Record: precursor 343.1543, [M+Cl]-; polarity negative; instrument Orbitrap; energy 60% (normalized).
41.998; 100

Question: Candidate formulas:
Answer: C15H24N4O3 (+0.2 ppm), C13H26F2N4S (+0.9 ppm), C12H25FN4O4 (-3.5 ppm), C9H25N8O2P (+3.5 ppm), C14H28O7 (+4.5 ppm); 7 CHNOPSFCl formulas within 5 ppm
Question: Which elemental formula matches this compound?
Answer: C15H24N4O3
Question: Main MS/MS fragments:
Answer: 41.998 CNO-
Question: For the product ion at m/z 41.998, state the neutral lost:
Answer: C14H24ClN3O2
Question: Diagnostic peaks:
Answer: 41.998 = cyanate
Question: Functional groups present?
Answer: urea, pyrimidine
Question: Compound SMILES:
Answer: CC(C)(C)n1cc(CNC(=O)NCC2CCC2)c(=O)[nH]c1=O
